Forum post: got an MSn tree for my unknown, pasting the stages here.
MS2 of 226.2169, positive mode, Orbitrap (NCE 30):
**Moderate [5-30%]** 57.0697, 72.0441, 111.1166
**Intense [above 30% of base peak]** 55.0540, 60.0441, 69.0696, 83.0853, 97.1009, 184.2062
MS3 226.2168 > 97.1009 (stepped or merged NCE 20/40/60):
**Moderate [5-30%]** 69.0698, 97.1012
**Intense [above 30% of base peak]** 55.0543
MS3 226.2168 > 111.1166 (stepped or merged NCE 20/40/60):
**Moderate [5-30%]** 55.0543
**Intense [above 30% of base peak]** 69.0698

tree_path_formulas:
C14H28NO+ -(C7H15NO)-> C7H13+
C14H28NO+ -(C6H13NO)-> C8H15+
- What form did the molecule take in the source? [M+H-H2O]+
- State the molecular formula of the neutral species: C14H29NO2
- Which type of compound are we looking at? Organooxygen compounds / Alcohols and polyols
- What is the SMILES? CC(C)(O)CCCCCCCCCNC(C)=O
